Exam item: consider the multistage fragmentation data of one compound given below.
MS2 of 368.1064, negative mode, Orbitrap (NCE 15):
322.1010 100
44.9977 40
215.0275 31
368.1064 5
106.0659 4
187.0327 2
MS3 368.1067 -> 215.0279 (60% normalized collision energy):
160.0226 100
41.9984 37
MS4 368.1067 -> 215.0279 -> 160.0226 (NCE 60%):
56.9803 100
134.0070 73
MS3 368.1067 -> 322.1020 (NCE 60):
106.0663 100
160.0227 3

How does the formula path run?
C19H18N3O3S- -(C8H11NO2)-> C11H7N2OS- -(C2HNO)-> C9H6NS-
C19H18N3O3S- -(CH2O2)-> C18H16N3OS-
{"adduct": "[M+HCOO]-", "formula": "C18H17N3OS", "smiles": "Cc1cccc(NC(=O)NCc2cncc(-c3ccsc3)c2)c1"}
